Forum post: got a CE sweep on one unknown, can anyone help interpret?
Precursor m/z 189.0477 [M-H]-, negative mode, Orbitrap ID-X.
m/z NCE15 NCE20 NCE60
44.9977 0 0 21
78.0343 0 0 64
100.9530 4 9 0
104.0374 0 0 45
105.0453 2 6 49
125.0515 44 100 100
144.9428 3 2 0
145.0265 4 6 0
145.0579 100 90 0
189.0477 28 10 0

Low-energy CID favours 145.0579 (C6H7F2N2-), whereas high-energy CID favours 125.0515 (C6H6FN2-).
Formula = C7H8F2N2O2
Smiles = Cc1cc(C(F)F)nn1CC(=O)O
